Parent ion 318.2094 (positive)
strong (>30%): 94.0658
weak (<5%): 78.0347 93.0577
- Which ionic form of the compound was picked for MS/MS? [M+H]+
- Mass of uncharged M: 317.2016
- Possible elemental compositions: C17H24FN5 (+1.7 ppm), C14H25F2N5O (-1.9 ppm), C11H26F3N5O2 (-5.5 ppm), C16H28FNO4 (+5.9 ppm); 9 CHNOPSFCl formulas within 10 ppm
- Provide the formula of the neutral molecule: C17H24FN5
- Precursor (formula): C17H25FN5+
- Fragment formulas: 94.0658 C6H8N+
- Compute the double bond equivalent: 8
- Candidate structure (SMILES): CN(Cc1ccn(C)c1)CC1CC(F)CN1Cc1cncnc1
- Which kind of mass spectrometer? Bruker timsTOF Pro 2
- Which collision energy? 40 eV
- CCS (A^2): 171.8
